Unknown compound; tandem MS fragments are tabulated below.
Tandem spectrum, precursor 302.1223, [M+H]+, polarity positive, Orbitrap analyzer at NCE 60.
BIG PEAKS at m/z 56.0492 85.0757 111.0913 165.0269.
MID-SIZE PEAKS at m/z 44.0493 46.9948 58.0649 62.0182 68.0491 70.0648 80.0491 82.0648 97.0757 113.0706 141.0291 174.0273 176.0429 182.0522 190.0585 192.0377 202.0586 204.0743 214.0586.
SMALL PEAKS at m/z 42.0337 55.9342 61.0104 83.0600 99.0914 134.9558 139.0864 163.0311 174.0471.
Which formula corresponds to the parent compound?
C12H14F3N5O
Proposed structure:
O=C1CN(C2CN(c3nccc(C(F)(F)F)n3)C2)CCN1
